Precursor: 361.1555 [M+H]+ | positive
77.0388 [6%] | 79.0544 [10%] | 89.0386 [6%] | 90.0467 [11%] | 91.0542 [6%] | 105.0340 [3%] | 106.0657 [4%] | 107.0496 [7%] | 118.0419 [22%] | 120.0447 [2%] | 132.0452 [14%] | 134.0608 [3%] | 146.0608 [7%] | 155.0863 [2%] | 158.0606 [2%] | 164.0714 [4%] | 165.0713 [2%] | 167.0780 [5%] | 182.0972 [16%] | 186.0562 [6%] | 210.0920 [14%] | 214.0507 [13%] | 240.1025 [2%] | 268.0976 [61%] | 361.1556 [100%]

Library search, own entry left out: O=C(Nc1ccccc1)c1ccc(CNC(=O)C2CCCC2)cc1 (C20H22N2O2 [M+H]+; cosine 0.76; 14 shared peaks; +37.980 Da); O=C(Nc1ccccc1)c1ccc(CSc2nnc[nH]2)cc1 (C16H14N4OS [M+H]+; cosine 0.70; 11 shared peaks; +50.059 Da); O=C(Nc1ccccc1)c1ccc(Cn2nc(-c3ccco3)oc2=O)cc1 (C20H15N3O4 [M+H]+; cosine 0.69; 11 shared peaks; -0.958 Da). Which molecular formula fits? C22H20N2O3. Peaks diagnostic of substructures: 77.0388 = phenyl. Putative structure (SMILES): O=C(Nc1ccccc1)c1ccc(CN2C(=O)C3CC=CCC3C2=O)cc1. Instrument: Bruker timsTOF Pro 2. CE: 20/40/60 eV combined. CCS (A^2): 195.4.
